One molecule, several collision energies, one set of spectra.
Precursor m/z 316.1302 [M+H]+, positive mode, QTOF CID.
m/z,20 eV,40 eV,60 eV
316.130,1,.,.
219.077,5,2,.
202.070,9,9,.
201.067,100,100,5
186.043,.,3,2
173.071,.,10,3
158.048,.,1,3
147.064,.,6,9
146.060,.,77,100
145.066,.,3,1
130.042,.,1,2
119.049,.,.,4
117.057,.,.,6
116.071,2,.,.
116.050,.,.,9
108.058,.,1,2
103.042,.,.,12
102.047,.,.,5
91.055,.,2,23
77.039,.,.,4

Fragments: 201.067 C11H9N2O2+; 91.055 C7H7+
Formula: C16H17N3O4
Smiles: COc1ccc(-c2cc(C(=O)N(CC(=O)O)C3CC3)[nH]n2)cc1
